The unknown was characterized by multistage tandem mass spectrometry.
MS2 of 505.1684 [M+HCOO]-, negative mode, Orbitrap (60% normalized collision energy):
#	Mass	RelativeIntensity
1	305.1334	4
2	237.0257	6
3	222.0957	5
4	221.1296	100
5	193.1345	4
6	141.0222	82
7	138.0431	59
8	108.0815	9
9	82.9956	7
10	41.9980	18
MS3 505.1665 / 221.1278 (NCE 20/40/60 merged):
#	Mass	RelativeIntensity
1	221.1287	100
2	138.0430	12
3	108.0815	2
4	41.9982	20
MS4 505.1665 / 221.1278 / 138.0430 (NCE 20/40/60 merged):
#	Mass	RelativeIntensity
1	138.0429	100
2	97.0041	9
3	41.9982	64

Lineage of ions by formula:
C24H30ClN4O4S-, minus C12H13ClN2O2S gives C12H17N2O2-, minus C6H11 gives C6H6N2O2-
Q: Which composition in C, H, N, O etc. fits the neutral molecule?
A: C23H29ClN4O2S
Q: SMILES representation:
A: Cc1ncc(Cl)cc1NCc1ccc(C(=O)NC(CC2CCCC2)C(=O)NC2CC2)s1
